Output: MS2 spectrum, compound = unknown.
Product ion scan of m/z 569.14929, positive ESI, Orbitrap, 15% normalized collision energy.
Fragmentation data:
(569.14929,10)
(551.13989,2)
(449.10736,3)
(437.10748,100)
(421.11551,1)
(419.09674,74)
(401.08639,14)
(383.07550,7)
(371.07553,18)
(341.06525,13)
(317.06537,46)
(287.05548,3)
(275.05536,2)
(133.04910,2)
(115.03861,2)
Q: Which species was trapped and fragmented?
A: [M+H]+
Q: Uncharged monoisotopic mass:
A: 568.1428
Q: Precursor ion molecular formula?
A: C25H29O15+
Q: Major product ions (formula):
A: 437.10748 C20H21O11+; 419.09674 C20H19O10+; 401.08639 C20H17O9+; 383.07550 C20H15O8+; 371.07553 C19H15O8+; 341.06525 C18H13O7+; 317.06537 C16H13O7+; 287.05548 C15H11O6+
Q: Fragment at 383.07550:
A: C20H15O8+
Q: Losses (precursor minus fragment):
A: C5H8O4 (an anhydropentose) to 437.10748
Q: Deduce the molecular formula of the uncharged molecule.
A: C25H28O15
Q: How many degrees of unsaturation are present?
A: 12
Q: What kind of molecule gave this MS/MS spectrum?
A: Organoheterocyclic compounds > Benzopyrans
Q: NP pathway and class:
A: Shikimates and Phenylpropanoids / Xanthones / Plant xanthones
Q: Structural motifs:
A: phenol, alcohol, methoxy, benzene ring
Q: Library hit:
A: Polygalaxanthone XI
Q: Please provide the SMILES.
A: COc1cc2c(=O)c3c(O)c(C4OC(CO)C(O)C(O)C4OC4OCC(O)(CO)C4O)c(O)cc3oc2cc1O
